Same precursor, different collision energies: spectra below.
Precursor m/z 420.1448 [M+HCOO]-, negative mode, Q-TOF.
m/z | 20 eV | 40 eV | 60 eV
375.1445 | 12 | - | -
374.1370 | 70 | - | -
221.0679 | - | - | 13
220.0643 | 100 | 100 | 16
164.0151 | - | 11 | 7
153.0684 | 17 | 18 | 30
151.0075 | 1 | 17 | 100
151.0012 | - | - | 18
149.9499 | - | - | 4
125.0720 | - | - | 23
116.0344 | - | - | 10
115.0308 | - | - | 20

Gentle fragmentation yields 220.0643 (C11H11ClN3-) as the main ion, while stronger fragmentation makes 151.0075 (C7H4ClN2-) the main ion.
- So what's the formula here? C18H22ClN5O2
- Which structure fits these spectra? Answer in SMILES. CC1CCNC(=O)C1NC(=O)N1CCN(c2ccc(C#N)cc2Cl)CC1
